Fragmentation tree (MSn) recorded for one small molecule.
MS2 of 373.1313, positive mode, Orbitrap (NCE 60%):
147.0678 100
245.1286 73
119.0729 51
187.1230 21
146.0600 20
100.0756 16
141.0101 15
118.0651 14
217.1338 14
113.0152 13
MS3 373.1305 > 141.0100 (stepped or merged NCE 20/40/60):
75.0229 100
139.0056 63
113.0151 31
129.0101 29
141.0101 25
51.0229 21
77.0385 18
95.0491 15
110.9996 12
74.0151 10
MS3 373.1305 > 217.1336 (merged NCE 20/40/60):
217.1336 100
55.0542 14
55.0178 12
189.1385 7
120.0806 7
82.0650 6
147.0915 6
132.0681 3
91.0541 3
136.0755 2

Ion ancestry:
C20H22ClN2O3+ -(C13H16N2O2)-> C7H6ClO+
C20H22ClN2O3+ -(C7H5ClO2)-> C13H17N2O+
{"adduct": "[M+H]+", "formula": "C20H21ClN2O3", "smiles": "Cc1ccc(NC(=O)COc2ccc(Cl)cc2)cc1N1CCCCC1=O"}
